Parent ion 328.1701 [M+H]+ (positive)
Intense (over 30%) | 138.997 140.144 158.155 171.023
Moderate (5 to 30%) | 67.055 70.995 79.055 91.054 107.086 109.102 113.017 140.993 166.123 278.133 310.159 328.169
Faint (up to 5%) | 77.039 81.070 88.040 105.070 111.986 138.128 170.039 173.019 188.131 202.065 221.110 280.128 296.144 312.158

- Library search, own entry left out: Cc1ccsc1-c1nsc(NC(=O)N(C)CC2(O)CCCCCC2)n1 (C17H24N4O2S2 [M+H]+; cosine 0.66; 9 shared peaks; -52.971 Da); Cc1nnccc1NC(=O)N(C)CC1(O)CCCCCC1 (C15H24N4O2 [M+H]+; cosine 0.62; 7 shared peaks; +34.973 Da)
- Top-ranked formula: C15H25N3O3S
- Molecular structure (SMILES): C1CCCCC(O)(CN(C)C(=O)Nc2nc(COC)cs2)C1
- MS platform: Bruker timsTOF Pro 2
- Which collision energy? stepped 20/40/60 eV
- Collision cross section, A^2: 179.6
